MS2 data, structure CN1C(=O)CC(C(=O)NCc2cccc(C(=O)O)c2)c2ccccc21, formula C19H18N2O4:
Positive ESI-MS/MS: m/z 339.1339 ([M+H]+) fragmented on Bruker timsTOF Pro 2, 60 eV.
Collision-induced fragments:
77.0395 12% C6H5+;
91.0553 48% C7H7+;
115.0552 19% C9H7+;
117.0583 68% C8H7N+;
118.0658 41% C8H8N+;
119.0502 40% C8H7O+;
128.0504 15% C9H6N+;
130.0658 69% C9H8N+;
132.0817 90% C9H10N+;
135.0449 23% C8H7O2+;
145.0532 22% C9H7NO+;
160.0767 100% C10H10NO+
Ion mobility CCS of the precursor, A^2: 172.2
